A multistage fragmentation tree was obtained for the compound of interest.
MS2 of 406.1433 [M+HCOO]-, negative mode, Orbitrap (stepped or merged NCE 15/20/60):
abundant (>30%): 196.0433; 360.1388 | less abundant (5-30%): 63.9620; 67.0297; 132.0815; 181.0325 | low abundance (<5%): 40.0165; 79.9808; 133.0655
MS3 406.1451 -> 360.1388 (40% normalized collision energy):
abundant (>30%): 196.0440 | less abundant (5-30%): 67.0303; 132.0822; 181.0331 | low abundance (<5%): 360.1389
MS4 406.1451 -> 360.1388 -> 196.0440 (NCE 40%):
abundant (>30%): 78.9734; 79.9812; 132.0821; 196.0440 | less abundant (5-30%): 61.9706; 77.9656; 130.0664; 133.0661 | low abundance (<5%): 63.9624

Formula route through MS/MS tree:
C19H24N3O5S- -(CH2O2)-> C18H22N3O3S- -(C9H12N2O)-> C9H10NO2S-
{"formula": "C18H23N3O3S", "smiles": "S(=O)(=O)(NC1CC(Cn2cccn2)CC1O)c1cccc(C2CC2)c1"}
